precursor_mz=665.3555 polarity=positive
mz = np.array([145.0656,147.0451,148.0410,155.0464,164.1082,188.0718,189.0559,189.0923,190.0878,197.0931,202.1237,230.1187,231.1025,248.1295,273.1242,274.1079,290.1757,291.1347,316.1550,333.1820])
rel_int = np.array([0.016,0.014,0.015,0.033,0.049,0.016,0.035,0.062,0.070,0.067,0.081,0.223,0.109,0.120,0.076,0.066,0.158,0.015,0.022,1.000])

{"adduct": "[2M+H]+", "formula": "C18H24N2O4", "precursor_ion": "C36H49N4O8+", "fragments": "333.1820 C18H25N2O4+, 290.1757 C17H24NO3+, 230.1187 C14H16NO2+", "smiles": "CCCOc1ccc(C2NC(=O)NC(C)=C2C(=O)OC(C)C)cc1", "name": "propan-2-yl 6-methyl-2-oxo-4-(4-propoxyphenyl)-1,2,3,4-tetrahydropyrimidine-5-carboxylate", "instrument": "Bruker timsTOF Pro 2", "collision_energy": "20/40/60 eV combined", "ccs": "272.2"}
